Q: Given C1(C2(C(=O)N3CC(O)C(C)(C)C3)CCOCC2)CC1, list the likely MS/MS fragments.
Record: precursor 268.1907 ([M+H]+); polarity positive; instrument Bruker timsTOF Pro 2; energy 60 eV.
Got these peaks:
65.0382:16[C5H5+] 67.0542:42[C5H7+] 77.0383:65[C6H5+] 79.0541:100[C6H7+] 80.0490:16[C5H6N+] 81.0700:76[C6H9+] 83.0491:21[C5H7O+] 91.0543:50[C7H7+] 93.0703:22[C7H9+] 95.0861:51[C7H11+] 96.0806:15[C6H10N+] 98.0970:19[C6H12N+]
Collision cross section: 160.5
